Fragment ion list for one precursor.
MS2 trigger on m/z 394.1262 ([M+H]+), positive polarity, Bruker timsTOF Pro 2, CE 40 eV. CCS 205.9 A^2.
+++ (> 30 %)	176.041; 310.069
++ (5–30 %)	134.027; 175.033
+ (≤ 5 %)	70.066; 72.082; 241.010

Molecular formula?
C18H23N3O3S2
Structure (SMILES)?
CCCCC(=O)Nc1nc(-c2ccc(S(=O)(=O)N3CCCC3)cc2)cs1
